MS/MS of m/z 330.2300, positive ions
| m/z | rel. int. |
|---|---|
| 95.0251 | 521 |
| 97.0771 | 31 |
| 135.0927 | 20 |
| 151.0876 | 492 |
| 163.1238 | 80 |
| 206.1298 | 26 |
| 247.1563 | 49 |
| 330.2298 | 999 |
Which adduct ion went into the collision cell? [M+H]+
So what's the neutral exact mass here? 329.2216
Candidate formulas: C17H32ClN3O (-2.0 ppm), C10H29ClFN9 (+2.7 ppm), C18H27N5O (+3.5 ppm), C13H27F4N5 (+7.5 ppm), C17H31NO5 (+7.6 ppm); 10 CHNOPSFCl formulas within 10 ppm
Which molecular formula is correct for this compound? C18H27N5O
Exercise: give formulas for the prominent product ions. 163.1238 C10H15N2+; 151.0876 C8H11N2O+; 97.0771 C5H9N2+; 95.0251 C4H3N2O+
Translate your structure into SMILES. CCn1ccnc1C1CCCCN1C(=O)c1cnn(CC(C)C)c1
MS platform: Bruker timsTOF Pro 2
Collision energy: stepped 20/40/60 eV
CCS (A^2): 185.3
